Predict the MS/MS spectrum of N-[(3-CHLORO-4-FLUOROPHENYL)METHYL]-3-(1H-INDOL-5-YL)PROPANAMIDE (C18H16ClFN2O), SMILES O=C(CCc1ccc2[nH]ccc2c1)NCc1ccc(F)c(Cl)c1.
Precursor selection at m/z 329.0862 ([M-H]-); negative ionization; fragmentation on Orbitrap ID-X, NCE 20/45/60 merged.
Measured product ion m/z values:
m/z (Th)	I(rel)
329.086	100
309.080	15
265.065	11
200.027	15
169.076	23
164.051	15
144.045	9
122.040	15
